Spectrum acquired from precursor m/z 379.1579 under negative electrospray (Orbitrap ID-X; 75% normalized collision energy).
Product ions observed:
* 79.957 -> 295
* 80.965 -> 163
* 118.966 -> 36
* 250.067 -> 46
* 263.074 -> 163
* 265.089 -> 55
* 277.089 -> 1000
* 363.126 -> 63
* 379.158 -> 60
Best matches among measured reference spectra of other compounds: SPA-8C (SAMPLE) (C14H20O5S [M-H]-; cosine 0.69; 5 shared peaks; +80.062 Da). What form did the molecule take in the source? [M-H]-. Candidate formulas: C20H28O5S (-1.5 ppm), C18H25ClF4N2 (+2.5 ppm), C13H25FN6O4S (+2.6 ppm), C16H22ClFN8 (+3.1 ppm), C13H20N10O4 (-4.5 ppm); 47 CHNOPSFCl formulas within 5 ppm. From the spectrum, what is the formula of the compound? C20H28O5S. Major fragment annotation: 277.089 C15H17O3S-; 80.965 HO3S-; 79.957 O3S-. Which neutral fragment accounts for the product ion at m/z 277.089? C5H10O2. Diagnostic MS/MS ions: 79.957 = SO3 radical anion. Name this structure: Ecabet. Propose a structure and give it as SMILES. CC(C)c1cc2c(cc1S(=O)(=O)O)C1(C)CCCC(C)(C(=O)O)C1CC2.
